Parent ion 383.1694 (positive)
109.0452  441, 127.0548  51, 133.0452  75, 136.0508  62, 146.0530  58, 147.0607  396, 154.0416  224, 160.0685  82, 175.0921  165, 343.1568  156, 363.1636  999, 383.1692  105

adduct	[M+H]+
candidate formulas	C18H21F3N4O2 (+1.2 ppm), C21H23FN4S (-1.6 ppm), C18H29F3OS2 (+2.4 ppm), C17H23FN4O5 (-8.2 ppm), C10H22F4N6O5 (+8.7 ppm); 94 CHNOPSFCl formulas within 10 ppm
formula	C18H21F3N4O2
fragments	363.1636 C18H21F2N4O2+, 175.0921 C12H12F+, 154.0416 C6H5FN3O+, 147.0607 C10H8F+, 109.0452 C7H6F+
smiles	Cn1ncc(NC(=O)N2CCC(CO)(Cc3ccc(F)cc3)C2)c1C(F)F
instrument	Bruker timsTOF Pro 2
collision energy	20/40/60 eV combined
ccs	185.8
